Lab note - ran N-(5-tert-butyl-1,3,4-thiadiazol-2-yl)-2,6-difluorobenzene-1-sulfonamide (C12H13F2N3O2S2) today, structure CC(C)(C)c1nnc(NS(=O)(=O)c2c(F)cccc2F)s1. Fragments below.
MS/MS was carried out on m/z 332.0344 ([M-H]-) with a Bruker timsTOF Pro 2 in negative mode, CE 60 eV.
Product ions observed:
74.004:8
93.016:19
103.969:3
113.015:34
113.021:20
117.975:25
129.015:8
129.018:4
133.021:100
153.028:60
171.987:5
216.988:64
Collision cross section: 171.1
